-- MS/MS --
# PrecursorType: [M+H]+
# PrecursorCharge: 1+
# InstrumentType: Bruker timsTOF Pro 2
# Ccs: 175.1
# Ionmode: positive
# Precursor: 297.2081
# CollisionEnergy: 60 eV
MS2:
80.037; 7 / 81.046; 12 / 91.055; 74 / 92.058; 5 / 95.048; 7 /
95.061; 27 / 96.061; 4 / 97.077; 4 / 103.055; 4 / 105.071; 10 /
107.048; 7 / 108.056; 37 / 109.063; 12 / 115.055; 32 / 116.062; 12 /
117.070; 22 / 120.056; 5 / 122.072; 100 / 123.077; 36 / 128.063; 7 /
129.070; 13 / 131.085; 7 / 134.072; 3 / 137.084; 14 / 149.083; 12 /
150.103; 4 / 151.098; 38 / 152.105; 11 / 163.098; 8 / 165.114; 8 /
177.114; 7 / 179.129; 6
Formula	C18H24N4
Name	N,N-dimethyl-4-(4-phenylazepan-1-yl)pyrimidin-2-amine
Smiles	CN(C)c1nccc(N2CCCC(c3ccccc3)CC2)n1
